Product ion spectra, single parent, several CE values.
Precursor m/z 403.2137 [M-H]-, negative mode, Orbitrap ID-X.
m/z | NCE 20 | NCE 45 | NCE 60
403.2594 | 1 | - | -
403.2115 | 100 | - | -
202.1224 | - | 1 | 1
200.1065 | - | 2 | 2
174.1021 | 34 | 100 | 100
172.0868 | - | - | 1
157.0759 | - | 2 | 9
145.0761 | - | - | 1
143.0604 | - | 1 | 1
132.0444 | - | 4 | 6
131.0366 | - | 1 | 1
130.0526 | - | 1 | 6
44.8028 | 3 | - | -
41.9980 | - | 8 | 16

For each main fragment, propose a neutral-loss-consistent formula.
41.9980 CNO-
So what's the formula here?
C24H28N4O2
Structure, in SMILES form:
CC(C)CC(C(=O)NCCCc1nc2ccccc2[nH]1)N1Cc2ccccc2C1=O
Record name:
N-[3-(1H-benzimidazol-2-yl)propyl]-4-methyl-2-(1-oxo-1,3-dihydro-2H-isoindol-2-yl)pentanamide
